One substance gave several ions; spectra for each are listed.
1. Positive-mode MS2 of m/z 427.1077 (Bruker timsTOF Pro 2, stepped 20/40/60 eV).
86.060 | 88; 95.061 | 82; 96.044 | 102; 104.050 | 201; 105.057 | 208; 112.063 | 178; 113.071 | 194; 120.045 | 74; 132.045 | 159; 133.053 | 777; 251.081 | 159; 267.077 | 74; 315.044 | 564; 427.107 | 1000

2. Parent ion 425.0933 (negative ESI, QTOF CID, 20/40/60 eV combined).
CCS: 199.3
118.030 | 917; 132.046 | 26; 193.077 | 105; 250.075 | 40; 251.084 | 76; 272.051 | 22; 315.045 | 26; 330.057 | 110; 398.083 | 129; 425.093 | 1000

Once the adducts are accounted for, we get 426.1004 from 427.1077 as [M+H]+; 426.1006 from 425.0933 as [M-H]-.
1. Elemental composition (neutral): C20H18N4O5S
2. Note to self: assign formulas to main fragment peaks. from the [M+H]+ precursor, 315.044 C15H11N2O4S+; 113.071 C5H9N2O+; 112.063 C5H8N2O+; 105.057 C7H7N+; 104.050 C7H6N+
3. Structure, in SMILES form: Cc1noc(NS(=O)(=O)c2ccc(NC(=O)COc3ccc(C#N)cc3)cc2)c1C
